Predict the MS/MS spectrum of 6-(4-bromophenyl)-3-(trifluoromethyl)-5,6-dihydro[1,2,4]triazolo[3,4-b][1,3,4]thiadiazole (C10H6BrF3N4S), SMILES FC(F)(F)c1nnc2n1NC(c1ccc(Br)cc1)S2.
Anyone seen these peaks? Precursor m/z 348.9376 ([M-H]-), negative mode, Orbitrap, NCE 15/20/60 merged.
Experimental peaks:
质荷比 & 相对强度 (%) & 归属 \\
57.9750 & 10 & CNS- \\
68.9950 & 5 & CF3- \\
119.9714 & 3 &  \\
136.0116 & 24 & C3HF3N3- \\
138.9698 & 8 &  \\
166.9757 & 18 &  \\
167.9835 & 100 & C3HF3N3S- \\
348.9352 & 5 & C10H5BrF3N4S- \\
